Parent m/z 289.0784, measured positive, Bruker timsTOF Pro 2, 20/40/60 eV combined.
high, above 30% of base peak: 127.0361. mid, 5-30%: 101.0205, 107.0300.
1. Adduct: [M+H]+
2. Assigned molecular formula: C15H10F2N2O2
3. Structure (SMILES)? c1(-c2nnco2)ccccc1OCc1ccc(F)c(F)c1
